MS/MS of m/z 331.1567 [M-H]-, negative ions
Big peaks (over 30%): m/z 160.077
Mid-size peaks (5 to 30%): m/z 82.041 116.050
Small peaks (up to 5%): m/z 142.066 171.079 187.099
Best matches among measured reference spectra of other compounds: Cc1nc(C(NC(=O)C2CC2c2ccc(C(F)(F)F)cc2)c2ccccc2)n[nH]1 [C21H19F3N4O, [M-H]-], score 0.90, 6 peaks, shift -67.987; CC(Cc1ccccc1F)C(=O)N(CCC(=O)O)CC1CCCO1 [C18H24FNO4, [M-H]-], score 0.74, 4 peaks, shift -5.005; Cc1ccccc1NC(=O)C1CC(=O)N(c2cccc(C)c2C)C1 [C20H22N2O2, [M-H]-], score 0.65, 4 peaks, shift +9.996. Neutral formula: C20H20N4O. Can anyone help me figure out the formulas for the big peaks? 160.077 C10H10NO-; 116.050 C8H6N-; 82.041 C3H4N3-. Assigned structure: Cc1nc(C(NC(=O)C2CC2c2ccccc2)c2ccccc2)n[nH]1. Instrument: Bruker timsTOF Pro 2. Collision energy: 40 eV. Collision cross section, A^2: 192.9.
